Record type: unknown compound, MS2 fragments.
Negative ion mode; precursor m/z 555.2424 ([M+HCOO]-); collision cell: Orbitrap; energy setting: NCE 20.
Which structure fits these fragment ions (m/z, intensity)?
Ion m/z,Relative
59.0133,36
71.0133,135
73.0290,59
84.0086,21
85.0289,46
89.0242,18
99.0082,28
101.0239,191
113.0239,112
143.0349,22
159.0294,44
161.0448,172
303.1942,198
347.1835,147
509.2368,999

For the [M+HCOO]- case the neutral comes to 555.2424 - 44.9982 = 510.2442 Da.
Formula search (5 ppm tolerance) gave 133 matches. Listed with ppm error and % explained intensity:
C19H34F3N8O3P -0.3 ppm, 55%
C21H37F6N2O3P -0.8 ppm, 55%
C26H38O10 -4.5 ppm, 91%
Of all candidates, C26H38O10 explains the product ions best (-4.5 ppm, RDBE 8).
Fragment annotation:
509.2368 C26H37O10-, loss of formic acid from the adduct (CH2O2)
347.1835 C20H27O5-, loss of C7H12O7
303.1942 C19H27O3-, loss of C8H12O9
161.0448 C6H9O5-, loss of C21H30O7
113.0239 C5H5O3-, loss of C22H34O9; hexuronic-acid or hexose ring fragment
101.0239 C4H5O3-, loss of C23H34O9
71.0133 C3H3O2-, loss of C24H36O10
Which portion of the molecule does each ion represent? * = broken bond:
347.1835 *OCC1(C)C(O)CCC2(C)C(C(=O)CC3=CCOC3=O)C(=C)CCC12
161.0448 *C1OC(CO)C(O)C(O)C1O
101.0239 *C(O)C(O)C(*)CO
71.0133 *C(O)C(*)CO
Molecule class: Lipids and lipid-like molecules > Prenol lipids > Terpene glycosides
What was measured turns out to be C=C1CCC2C(C)(COC3OC(CO)C(O)C(O)C3O)C(O)CCC2(C)C1C(=O)CC1=CCOC1=O, i.e. C26H38O10.
FYI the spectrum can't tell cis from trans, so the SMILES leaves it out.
